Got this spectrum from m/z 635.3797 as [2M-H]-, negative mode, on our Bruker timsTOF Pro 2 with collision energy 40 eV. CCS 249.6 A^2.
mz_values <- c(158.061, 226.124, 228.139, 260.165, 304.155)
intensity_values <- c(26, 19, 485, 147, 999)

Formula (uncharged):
C18H26N2O3
Which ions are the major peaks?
260.165 C16H22NO2-, 228.139 C15H18NO-
Which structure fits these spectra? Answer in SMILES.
c1cccc(OCC)c1C(CC(=O)N1CCCCC1)NC(C)=O
